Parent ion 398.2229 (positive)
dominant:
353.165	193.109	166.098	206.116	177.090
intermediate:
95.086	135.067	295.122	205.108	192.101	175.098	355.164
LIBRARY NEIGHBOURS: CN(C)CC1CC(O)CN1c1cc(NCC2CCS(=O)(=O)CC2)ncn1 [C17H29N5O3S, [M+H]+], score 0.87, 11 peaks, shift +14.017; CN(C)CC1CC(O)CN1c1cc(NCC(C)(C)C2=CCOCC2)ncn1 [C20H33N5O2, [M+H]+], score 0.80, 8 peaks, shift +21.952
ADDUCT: [M+H]+
CANDIDATE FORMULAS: C18H29ClFN7 (-0.2 ppm), C18H31N5O3S (+2.2 ppm), C16H33FN3O5P (+3.6 ppm), C17H34Cl2FN5 (-4.8 ppm), C21H33FNO3P (-6.5 ppm); 53 CHNOPSFCl formulas within 10 ppm
FORMULA: C18H31N5O3S
PRECURSOR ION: C18H32N5O3S+
FRAGMENTS: 353.165 C16H25N4O3S+, 193.109 C9H13N4O+, 166.098 C8H12N3O+, 135.067 C6H7N4+, 95.086 C7H11+
RDBE: 6
SMILES: CN(C)CC1CC(O)CN1c1cc(NCC2(C)CCS(=O)(=O)CC2)ncn1
INSTRUMENT: Bruker timsTOF Pro 2
COLLISION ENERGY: 60 eV
CCS: 201.6
